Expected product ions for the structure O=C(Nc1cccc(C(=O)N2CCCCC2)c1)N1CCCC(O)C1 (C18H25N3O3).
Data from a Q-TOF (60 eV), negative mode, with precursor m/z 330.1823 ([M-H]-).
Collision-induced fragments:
70.0302 = 19 = C3H4NO-;
78.0362 = 6 = C5H4N-;
80.0507 = 19 = C5H6N-;
92.0515 = 9 = C6H6N-;
98.0622 = 40 = C5H8NO-;
110.0618 = 5 = C6H8NO-;
120.0441 = 4 = C7H6NO-;
159.0564 = 29 = C9H7N2O-;
175.1256 = 20 = C11H15N2-;
199.0859 = 15;
203.1188 = 100 = C12H15N2O-;
203.1261 = 21
Collision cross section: 186.0
